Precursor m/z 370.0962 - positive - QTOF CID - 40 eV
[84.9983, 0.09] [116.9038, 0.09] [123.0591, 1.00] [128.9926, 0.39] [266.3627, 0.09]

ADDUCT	[M+H]+
NEUTRAL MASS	369.0892
CANDIDATE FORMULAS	C16H17ClFN3O4 (-0.6 ppm), C9H23Cl2FN5O3P (-2.8 ppm), C17H13ClFN7 (-4.3 ppm), C13H14F2N7O2P (-6.9 ppm), C16H15F3N3O2P (+9.6 ppm); 130 CHNOPSFCl formulas within 10 ppm
FORMULA	C16H17ClFN3O4
RDBE	9
GROUPS	amide, methoxy, benzene ring, pyrrolidine, aryl fluoride, aryl chloride
SMILES	COC1CC(c2nnc(C)o2)N(C(=O)COc2ccc(F)cc2Cl)C1
